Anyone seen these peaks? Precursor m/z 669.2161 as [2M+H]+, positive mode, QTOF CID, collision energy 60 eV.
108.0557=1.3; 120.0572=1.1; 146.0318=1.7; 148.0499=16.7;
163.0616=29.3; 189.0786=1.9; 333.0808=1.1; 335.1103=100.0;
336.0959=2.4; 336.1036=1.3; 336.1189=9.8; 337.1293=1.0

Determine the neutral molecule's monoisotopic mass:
334.1041
Proposed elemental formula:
C16H13F3N4O
Give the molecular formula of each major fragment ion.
163.0616 C7H7N4O+; 148.0499 C7H6N3O+
What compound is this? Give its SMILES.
n1ncn2cc(C(=O)NC(C)c3cccc(C(F)(F)F)c3)ccc12
